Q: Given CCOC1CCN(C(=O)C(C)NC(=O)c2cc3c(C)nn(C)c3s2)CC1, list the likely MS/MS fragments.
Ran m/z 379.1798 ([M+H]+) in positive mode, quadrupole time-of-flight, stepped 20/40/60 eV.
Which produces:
mz[130.124]=5 C7H16NO+
mz[151.034]=7 C7H7N2S+
mz[152.041]=4 C7H8N2S+
mz[153.049]=6 C7H9N2S+
mz[179.030]=18 C8H7N2OS+
mz[222.071]=100 C10H12N3OS+
mz[250.065]=19 C11H12N3O2S+
mz[379.180]=58 C18H27N4O3S+
CCS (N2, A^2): 207.2
